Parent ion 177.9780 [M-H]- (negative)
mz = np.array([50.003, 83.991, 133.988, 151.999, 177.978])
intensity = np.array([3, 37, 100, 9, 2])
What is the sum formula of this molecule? C5H3F2NO2S
Major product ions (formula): 133.988 C4H2F2NS-, 83.991 C3H2NS-
Top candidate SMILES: O=C(O)C(F)(F)c1nccs1
Exam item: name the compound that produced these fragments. 2,2-difluoro-2-(1,3-thiazol-2-yl)acetic acid
Which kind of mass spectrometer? Orbitrap ID-X
Collision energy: 20% (normalized)
